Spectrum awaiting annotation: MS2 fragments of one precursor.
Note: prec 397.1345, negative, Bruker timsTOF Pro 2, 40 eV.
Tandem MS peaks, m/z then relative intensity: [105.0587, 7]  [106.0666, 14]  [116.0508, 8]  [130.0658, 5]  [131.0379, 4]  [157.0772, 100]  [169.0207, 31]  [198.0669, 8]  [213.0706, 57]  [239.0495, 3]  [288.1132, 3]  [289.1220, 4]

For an [M-H]- ion, the uncharged species has mass 397.1345 + 1.0073 = 398.1418 Da.
Of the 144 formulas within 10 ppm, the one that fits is C20H22N4O3S (+1.3 ppm, RDBE 12).
Reading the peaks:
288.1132 C18H14N3O-, loss of C2H7NO2S
239.0495 C10H11N2O3S-, loss of C10H10N2
213.0706 C9H13N2O2S-, loss of C11H8N2O
198.0669 C11H8N3O-, loss of C9H13NO2S
157.0772 C10H9N2-, loss of C10H12N2O3S
116.0508 C8H6N-, loss of C12H15N3O3S
106.0666 C7H8N-, loss of C13H13N3O3S
105.0587 C7H7N-, loss of C13H14N3O3S
Cleavage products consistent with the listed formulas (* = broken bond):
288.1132 *c1ccc(C)c(NC(=O)c2cnn(-c3ccccc3C)c2)c1
239.0495 *C(=O)Nc1cc(S(=O)(=O)N(C)C)ccc1C
213.0706 *Nc1cc(S(=O)(=O)N(C)C)ccc1C
198.0669 *NC(=O)c1cnn(-c2ccccc2C)c1
We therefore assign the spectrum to Cc1ccc(S(=O)(=O)N(C)C)cc1NC(=O)c1cnn(-c2ccccc2C)c1, a compound of formula C20H22N4O3S.
